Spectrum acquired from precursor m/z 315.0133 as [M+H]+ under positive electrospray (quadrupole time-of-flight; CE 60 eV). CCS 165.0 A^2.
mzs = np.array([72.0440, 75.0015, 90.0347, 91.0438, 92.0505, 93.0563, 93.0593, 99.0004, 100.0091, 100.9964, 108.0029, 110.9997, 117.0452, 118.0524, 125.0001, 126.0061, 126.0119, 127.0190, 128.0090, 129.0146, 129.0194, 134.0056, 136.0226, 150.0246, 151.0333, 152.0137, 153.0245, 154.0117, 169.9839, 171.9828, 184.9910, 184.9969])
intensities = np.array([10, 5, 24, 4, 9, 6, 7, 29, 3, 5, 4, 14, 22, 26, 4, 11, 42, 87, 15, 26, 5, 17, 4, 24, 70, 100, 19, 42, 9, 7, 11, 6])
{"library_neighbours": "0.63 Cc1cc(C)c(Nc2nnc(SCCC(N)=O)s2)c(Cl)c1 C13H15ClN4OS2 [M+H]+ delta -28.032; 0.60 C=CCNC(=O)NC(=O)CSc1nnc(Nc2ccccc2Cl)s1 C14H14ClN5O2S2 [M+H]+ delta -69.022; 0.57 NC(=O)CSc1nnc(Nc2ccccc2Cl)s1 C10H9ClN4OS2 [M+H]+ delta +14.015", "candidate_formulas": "C7H7F5O8 (-0.3 ppm), C11H11ClN4OS2 (-0.8 ppm), C9H7N4O7P (+2.5 ppm), C12H6F3N2O3P (-2.5 ppm), C13H3FN4O5 (-8.7 ppm); 89 CHNOPSFCl formulas within 10 ppm", "formula": "C11H11ClN4OS2", "precursor_ion": "C11H12ClN4OS2+", "fragments": "110.9997 C6H4Cl+, 90.0347 C6H4N+, 72.0440 C3H6NO+", "smiles": "NC(=O)CCSc1nnc(Nc2ccccc2Cl)s1"}
